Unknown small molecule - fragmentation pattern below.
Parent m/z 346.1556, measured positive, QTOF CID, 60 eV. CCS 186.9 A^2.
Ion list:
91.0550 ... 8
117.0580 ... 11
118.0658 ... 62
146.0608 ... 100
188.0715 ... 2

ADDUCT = [M+H]+
FORMULA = C21H19N3O2
SMILES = CC(=O)N1CCc2cc(C(=O)Nc3cccc4ccc(C)nc34)ccc21
NAME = 1-acetyl-N-(2-methylquinolin-8-yl)-2,3-dihydro-1H-indole-5-carboxamide
